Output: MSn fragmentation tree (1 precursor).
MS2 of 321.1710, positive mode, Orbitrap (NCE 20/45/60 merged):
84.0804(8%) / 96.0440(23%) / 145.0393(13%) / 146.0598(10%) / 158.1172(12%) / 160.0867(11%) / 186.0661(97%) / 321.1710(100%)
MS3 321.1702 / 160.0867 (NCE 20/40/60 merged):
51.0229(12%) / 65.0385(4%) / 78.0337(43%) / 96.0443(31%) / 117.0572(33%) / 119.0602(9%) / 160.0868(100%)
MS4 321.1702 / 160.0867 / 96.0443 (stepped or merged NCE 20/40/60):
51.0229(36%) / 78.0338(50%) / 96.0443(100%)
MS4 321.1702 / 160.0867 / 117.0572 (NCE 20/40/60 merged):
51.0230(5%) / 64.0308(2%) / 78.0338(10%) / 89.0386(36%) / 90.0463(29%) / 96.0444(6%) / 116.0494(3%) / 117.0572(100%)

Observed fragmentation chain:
C19H21N4O+, minus C10H11NO gives C9H10N3+, minus CH3N2 gives C8H7N+
adduct	[M+H]+
formula	C19H20N4O
smiles	Cc1cc(C)c(NC(=O)c2cnn(-c3ccccn3)c2C)c(C)c1
